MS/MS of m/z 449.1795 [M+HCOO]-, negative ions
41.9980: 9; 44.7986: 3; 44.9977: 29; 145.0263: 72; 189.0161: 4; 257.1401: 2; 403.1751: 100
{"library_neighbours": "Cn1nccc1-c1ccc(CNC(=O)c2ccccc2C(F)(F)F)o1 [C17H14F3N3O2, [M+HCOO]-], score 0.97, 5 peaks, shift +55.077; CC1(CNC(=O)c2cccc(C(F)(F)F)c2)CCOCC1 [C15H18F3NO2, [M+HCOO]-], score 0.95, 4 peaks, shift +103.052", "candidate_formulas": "C16H26F2N6O2S (+1.7 ppm), C21H23F3N4O (-2.7 ppm), C21H28F4OS (+4.0 ppm), C13H33ClN6O2S2 (+4.5 ppm), C19H25FN6OS (+4.5 ppm); 61 CHNOPSFCl formulas within 5 ppm", "formula": "C21H23F3N4O", "smiles": "N(C(=O)c1cccc(C(F)(F)F)c1)C1CCN(c2cc3c(nn2)CCCC3)CC1", "name": "N-[1-(5,6,7,8-tetrahydrocinnolin-3-yl)piperidin-4-yl]-3-(trifluoromethyl)benzamide", "instrument": "Orbitrap ID-X", "collision_energy": "stepped or merged NCE 15/20/60"}
